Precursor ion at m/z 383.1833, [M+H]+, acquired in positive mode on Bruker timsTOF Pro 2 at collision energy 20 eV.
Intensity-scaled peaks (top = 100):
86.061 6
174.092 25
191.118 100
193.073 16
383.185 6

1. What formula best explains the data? C19H22N6O3
2. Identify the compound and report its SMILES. Cn1c(=O)c2nc(CN3CCNC(=O)CC3c3ccccc3)[nH]c2n(C)c1=O
